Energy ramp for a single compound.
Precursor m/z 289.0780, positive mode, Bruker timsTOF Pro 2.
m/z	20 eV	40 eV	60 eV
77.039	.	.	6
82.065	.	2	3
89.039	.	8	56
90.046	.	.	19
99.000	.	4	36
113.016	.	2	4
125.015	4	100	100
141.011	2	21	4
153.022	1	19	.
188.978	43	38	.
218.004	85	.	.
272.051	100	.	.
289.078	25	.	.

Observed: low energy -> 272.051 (C12H15ClNO2S+) base peak; high energy -> 125.015 (C7H6Cl+) base peak.
{"adduct": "[M+H]+", "fragments": "272.051 C12H15ClNO2S+; 218.004 C8H9ClNO2S+; 188.978 C7H6ClO2S+; 125.015 C7H6Cl+; 90.046 C7H6+; 89.039 C7H5+", "formula": "C12H17ClN2O2S", "smiles": "Cc1ccc(S(=O)(=O)N2CCC(N)CC2)c(Cl)c1"}
